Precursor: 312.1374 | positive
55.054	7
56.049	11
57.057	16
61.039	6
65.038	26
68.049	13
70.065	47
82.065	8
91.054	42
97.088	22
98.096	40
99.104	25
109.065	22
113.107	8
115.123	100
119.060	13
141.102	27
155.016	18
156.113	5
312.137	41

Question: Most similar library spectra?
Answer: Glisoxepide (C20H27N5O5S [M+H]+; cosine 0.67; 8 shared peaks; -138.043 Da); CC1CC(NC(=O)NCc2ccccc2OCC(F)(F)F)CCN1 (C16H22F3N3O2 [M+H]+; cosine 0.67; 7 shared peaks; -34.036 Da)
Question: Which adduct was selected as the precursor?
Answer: [M+H]+
Question: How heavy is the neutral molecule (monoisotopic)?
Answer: 311.1304
Question: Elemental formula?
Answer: C14H21N3O3S
Question: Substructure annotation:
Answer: sulfonamide; urea; benzene ring
Question: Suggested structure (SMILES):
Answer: Cc1ccc(S(=O)(=O)NC(=O)NN2CCCCCC2)cc1
Question: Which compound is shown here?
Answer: tolazamide
Question: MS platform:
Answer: Orbitrap ID-X, MSn scans merged into one pseudo-MS2
Question: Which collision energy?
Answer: merged NCE 20/30/40/60
